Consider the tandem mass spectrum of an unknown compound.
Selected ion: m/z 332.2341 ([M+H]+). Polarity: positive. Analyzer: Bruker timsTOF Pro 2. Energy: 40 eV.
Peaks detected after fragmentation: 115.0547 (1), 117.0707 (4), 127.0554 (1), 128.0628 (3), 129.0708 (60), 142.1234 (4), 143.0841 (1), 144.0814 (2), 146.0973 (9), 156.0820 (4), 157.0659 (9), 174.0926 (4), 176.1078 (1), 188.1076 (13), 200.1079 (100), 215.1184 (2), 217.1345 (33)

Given [M+H]+, one obtains M = 332.2341 - 1.0073 = 331.2268 Da.
Q: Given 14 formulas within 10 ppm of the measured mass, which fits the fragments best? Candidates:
C19H29N3O2 +2.6 ppm, 100%
C9H27F2N9O2 +3.8 ppm, 90%
C14H30ClN7 +5.1 ppm, 58%
C12H26FN9O +7.2 ppm, 57%
Selected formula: C19H29N3O2 (error +2.6 ppm, RDBE 7).
Subformula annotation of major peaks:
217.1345 C13H17N2O+, loss of C6H13NO
200.1079 C13H14NO+, loss of C6H16N2O
188.1076 C12H14NO+, loss of C7H16N2O
157.0659 C11H9O+, loss of C8H21N3O
156.0820 C11H10N+, loss of C8H20N2O2
146.0973 C10H12N+, loss of C9H18N2O2
129.0708 C10H9+, loss of C9H21N3O2
Each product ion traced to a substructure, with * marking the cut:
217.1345 *CCNC(=O)Cc1cccc2c1CCNC2
146.0973 *Cc1cccc2c1CCNC2
Solution: N-[2-(2,5-dimethylmorpholin-4-yl)ethyl]-2-(1,2,3,4-tetrahydroisoquinolin-5-yl)acetamide (C19H29N3O2), SMILES CC1CN(CCNC(=O)Cc2cccc3c2CCNC3)C(C)CO1.
